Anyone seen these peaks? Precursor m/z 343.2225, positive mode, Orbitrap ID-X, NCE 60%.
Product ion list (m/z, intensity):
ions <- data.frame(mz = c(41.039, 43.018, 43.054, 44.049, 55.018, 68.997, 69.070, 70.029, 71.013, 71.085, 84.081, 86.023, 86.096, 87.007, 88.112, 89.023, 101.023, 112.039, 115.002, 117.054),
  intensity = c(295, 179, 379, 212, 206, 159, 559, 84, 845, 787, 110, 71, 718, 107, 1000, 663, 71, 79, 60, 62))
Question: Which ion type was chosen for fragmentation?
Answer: [M+H]+
Question: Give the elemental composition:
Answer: C17H30N2O5
Question: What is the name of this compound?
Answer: Aloxistatin
Question: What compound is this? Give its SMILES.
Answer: CCOC(=O)C1OC1C(=O)NC(CC(C)C)C(=O)NCCC(C)C
